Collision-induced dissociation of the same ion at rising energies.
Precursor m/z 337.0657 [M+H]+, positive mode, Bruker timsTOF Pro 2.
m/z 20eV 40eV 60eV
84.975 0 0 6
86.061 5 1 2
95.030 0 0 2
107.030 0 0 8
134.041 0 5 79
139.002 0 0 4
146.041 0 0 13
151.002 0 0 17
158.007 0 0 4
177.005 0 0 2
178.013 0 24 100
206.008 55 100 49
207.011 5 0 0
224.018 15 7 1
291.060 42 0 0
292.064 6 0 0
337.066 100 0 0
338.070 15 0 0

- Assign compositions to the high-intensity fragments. 291.060 C14H12FN2O2S+, 206.008 C10H5FNOS+
- Which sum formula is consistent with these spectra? C15H13FN2O4S
- Write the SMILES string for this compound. O=C(O)C1CN(C(=O)c2csc(-c3ccccc3F)n2)CCO1
- So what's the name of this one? 4-[2-(2-fluorophenyl)-1,3-thiazole-4-carbonyl]morpholine-2-carboxylic acid
